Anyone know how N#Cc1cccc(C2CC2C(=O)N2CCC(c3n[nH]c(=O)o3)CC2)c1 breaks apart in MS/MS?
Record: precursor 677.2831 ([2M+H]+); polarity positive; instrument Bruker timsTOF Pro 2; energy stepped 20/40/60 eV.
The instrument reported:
mz	height %
73.0481	3
109.0732	2
168.0751	3
170.0605	39
170.0927	36
339.1448	100
Collision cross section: 237.2
